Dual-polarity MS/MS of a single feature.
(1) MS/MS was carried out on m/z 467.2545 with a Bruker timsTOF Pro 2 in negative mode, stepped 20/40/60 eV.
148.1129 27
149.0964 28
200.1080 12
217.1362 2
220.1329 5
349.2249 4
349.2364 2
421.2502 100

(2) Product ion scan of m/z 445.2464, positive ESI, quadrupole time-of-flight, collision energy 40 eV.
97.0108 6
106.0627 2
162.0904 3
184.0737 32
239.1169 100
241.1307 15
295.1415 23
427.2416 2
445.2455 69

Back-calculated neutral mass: 422.2563 from 467.2545 as [M+HCOO]-; 422.2572 from 445.2464 as [M+Na]+.
Q: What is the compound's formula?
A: C26H34N2O3
Q: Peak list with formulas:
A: from the [M+HCOO]- precursor, 421.2502 C26H33N2O3-; 220.1329 C13H18NO2-; 200.1080 C13H14NO-; 149.0964 C10H13O-; 148.1129 C10H14N-
Q: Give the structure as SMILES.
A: c1cccc(CNC(=O)C2CCN(C(=O)C(C)Oc3cccc(C(C)(C)C)c3)CC2)c1
